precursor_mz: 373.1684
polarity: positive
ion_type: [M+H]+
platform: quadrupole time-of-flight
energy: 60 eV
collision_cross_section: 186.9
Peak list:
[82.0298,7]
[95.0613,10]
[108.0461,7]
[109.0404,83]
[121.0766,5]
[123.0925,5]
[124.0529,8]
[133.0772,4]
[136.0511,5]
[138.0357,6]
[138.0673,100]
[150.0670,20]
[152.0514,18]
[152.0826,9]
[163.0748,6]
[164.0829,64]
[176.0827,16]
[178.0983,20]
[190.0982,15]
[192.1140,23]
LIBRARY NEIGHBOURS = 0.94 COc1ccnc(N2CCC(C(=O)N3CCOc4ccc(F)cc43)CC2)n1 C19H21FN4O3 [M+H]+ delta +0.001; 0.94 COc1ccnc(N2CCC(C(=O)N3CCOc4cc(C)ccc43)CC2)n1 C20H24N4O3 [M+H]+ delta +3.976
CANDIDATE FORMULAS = C10H26FN8O2PS (-2.6 ppm), C19H21FN4O3 (+3.6 ppm), C24H21FN2O (-7.2 ppm), C9H22ClF5N8 (+9.4 ppm); 81 CHNOPSFCl formulas within 10 ppm
FORMULA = C19H21FN4O3
FRAGMENTS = 152.0514 C8H7FNO+, 138.0357 C7H5FNO+, 136.0511 C6H6N3O+
SMILES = COc1ccnc(N2CCC(C(=O)N3CCOc4cccc(F)c43)CC2)n1
